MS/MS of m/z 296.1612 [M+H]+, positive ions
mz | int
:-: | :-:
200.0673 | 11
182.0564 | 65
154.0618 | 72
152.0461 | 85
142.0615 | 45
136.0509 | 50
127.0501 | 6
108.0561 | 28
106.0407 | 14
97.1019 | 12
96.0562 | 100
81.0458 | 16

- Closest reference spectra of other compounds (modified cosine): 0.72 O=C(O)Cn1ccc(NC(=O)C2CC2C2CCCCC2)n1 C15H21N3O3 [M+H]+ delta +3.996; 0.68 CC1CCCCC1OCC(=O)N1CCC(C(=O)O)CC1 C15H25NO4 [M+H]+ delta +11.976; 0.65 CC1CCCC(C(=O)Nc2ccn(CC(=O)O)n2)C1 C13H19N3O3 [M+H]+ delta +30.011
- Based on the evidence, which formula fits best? C14H21N3O4
- Note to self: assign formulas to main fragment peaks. 182.0564 C7H8N3O3+, 154.0618 C6H8N3O2+, 152.0461 C6H6N3O2+, 136.0509 C6H6N3O+, 96.0562 C4H6N3+
- To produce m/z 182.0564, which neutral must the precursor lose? C7H14O
- Proposed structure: c1cn(CC(=O)O)nc1NC(=O)COC1CCCC(C)C1
- What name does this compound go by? 2-(3-{2-[(3-methylcyclohexyl)oxy]acetamido}-1H-pyrazol-1-yl)acetic acid
- Instrument: Bruker timsTOF Pro 2
- Energy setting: 40 eV
- Collision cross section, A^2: 178.8
